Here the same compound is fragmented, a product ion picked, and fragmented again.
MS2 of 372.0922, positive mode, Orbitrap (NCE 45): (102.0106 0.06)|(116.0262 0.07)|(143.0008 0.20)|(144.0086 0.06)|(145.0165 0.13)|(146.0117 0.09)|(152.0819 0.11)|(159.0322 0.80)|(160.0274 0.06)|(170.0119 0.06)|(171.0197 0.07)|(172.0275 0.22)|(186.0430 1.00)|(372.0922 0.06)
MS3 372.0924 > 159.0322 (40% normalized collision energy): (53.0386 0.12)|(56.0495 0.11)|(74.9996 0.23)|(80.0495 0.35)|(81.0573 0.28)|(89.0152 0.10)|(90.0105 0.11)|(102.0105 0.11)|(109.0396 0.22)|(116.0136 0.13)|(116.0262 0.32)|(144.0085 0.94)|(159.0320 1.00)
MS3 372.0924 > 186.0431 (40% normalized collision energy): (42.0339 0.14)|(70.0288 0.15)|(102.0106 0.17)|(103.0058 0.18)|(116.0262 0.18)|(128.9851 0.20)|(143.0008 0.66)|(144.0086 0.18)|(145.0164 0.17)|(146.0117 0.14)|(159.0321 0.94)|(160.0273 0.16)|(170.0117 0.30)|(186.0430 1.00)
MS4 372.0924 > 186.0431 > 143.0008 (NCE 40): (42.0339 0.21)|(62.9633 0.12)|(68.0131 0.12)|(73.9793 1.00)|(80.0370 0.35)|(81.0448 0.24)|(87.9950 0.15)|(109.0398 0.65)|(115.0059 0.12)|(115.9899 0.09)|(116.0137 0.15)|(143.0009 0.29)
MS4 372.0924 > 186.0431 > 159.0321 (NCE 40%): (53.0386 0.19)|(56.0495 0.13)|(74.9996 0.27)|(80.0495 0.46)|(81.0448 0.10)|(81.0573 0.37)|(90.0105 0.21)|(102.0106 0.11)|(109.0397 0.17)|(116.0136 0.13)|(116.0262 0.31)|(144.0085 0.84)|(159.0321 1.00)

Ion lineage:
C16H17ClF2N3O3+ -(C9H8F2O2)-> C7H9ClN3O+ -(C2H5N)-> C5H4ClN2O+
C16H17ClF2N3O3+ -(C9H8F2O2)-> C7H9ClN3O+ -(CHN)-> C6H8ClN2O+
- How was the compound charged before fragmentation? [M+H]+
- What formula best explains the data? C16H16ClF2N3O3
- What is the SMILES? COc1ncc(Cl)c(N2CCOC(c3ccc(OC(F)F)cc3)C2)n1
